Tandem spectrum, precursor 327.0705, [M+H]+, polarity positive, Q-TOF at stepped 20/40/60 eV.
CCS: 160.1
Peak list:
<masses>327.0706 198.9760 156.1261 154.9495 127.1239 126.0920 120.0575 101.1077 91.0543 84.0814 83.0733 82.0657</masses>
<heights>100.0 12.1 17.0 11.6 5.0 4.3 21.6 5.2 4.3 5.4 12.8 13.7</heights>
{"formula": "C14H19BrN2O2", "smiles": "CC(Oc1cccc(Br)c1)C(=O)N1CCC(CN)C1"}
